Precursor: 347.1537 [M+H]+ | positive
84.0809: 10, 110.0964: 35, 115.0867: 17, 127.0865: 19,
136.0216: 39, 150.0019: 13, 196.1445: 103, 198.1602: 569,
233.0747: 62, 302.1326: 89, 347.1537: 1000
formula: C17H22N4O2S
fragments: 302.1326 C16H20N3OS+, 198.1602 C10H20N3O+, 196.1445 C10H18N3O+
name: 1-(1-{6H-thieno[2,3-b]pyrrole-5-carbonyl}piperidin-4-yl)pyrrolidine-2-carboxamide
smiles: NC(=O)C1CCCN1C1CCN(C(=O)c2cc3ccsc3[nH]2)CC1
instrument: Orbitrap ID-X
collision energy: 15% (normalized)
